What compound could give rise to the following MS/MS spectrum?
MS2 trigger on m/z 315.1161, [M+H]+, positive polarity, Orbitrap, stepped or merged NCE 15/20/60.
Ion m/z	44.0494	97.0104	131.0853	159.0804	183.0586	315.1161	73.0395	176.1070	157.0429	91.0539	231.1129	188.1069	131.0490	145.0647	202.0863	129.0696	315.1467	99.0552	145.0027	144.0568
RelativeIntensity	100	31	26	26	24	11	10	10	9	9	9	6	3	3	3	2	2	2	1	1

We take [M+H]+, so the intact neutral weighs 315.1161 - 1.0073 = 314.1088 Da.
Formula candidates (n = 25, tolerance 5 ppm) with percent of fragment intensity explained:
C17H18N2O2S -0.2 ppm, 99%
C8H20FN6O2PS -0.6 ppm, 100%
C14H19FN2O3S -3.9 ppm, 99%
Equal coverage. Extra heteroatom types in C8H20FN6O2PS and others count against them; C17H18N2O2S stands (-0.2 ppm, RDBE 10).
Fragment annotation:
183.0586 C8H11N2OS+, loss of C9H8O
176.1070 C11H14NO+, loss of C6H5NOS
159.0804 C11H11O+, loss of C6H8N2OS
157.0429 C6H9N2OS+, loss of C11H10O
131.0853 C10H11+, loss of C7H8N2O2S
97.0104 C5H5S+, loss of C12H14N2O2
91.0539 C7H7+, loss of C10H12N2O2S
73.0395 C2H5N2O+, loss of C15H14OS
44.0494 C2H6N+, loss of C15H13NO2S
Bond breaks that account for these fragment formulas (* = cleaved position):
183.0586 *C(C)NC(=O)NCc1cccs1
176.1070 *NC(C)Cc1cc2ccccc2o1
159.0804 *C(C)Cc1cc2ccccc2o1
157.0429 *NC(=O)NCc1cccs1
Identified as CC(Cc1cc2ccccc2o1)NC(=O)NCc1cccs1 (molecular formula C17H18N2O2S).
